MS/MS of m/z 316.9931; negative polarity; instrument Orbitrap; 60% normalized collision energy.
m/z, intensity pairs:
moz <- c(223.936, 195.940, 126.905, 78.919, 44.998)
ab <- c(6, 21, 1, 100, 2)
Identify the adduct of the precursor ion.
[M-H]-
Assign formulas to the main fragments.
223.936 C8H3BrNO2-, 195.940 C7H3BrNO-, 78.919 Br-
Single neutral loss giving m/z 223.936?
C6H7N
Any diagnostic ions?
78.919 = bromide
Molecular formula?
C14H11BrN2O2
Hydrogen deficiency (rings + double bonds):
10
Assigned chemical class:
Organoheterocyclic compounds > Indoles and derivatives > Indolines
What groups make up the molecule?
lactam, alcohol, benzene ring, pyridine, aryl bromide
Tentative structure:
O=C1Nc2ccc(Br)cc2C1(O)Cc1ccccn1
